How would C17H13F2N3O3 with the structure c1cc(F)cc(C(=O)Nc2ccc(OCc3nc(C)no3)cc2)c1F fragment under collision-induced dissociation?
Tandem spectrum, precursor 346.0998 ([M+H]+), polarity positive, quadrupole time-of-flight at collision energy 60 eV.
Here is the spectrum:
98.047 3 C4H6N2O+
110.036 2
113.020 65 C6H3F2+
141.015 100 C7H3F2O+
